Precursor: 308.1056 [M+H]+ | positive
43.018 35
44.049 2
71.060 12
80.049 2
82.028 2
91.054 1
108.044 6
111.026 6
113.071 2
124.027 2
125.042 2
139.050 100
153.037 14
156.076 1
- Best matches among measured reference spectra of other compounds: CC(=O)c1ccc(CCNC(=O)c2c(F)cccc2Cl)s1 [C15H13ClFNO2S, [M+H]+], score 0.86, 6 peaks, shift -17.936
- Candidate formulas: C9H17F4N3O2S (+1.8 ppm), C14H17N3O3S (-2.4 ppm), C16H18ClNO3 (+2.6 ppm), C12H11F2N7O (-3.2 ppm), C22H13NO (-4.5 ppm); 24 CHNOPSFCl formulas within 5 ppm
- Neutral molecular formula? C14H17N3O3S
- Major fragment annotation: 153.037 C8H9OS+, 139.050 C6H7N2O2+, 111.026 C6H7S+, 71.060 C3H7N2+, 43.018 C2H3O+
- Double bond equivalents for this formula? 8
- SMILES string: COc1nn(C)cc1C(=O)NCCc1ccc(C(C)=O)s1
- Instrument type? Orbitrap ID-X
- CE: NCE 60%
